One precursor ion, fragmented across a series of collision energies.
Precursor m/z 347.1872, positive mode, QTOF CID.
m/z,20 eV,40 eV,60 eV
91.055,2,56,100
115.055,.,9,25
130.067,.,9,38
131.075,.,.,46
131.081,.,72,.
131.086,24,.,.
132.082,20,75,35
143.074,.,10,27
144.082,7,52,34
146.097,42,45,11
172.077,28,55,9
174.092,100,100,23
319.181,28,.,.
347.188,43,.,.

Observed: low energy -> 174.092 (C11H12NO+) base peak; high energy -> 91.055 (C7H7+) base peak.
Q: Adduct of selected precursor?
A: [M+H]+
Q: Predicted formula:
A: C21H22N4O
Q: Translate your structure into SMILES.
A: Cc1cccc(-n2nnc(C(=O)N3CCc4ccccc4C3C)c2C)c1
